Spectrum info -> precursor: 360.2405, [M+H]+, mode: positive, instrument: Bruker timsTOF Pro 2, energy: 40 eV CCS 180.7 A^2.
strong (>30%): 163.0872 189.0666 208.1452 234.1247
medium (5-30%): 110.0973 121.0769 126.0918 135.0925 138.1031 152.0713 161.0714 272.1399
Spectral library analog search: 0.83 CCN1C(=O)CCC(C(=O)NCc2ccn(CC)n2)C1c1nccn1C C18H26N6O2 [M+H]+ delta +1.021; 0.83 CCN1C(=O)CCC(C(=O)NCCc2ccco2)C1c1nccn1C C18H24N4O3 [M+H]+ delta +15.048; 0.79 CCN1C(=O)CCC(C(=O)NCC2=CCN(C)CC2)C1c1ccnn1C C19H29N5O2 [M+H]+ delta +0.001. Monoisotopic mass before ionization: 359.2321. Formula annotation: C19H29N5O2. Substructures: amide; lactam; tertiary amine; imidazole. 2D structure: C1=C(CNC(=O)C2CCC(=O)N(CC)C2c2nccn2C)CCN(C)C1.
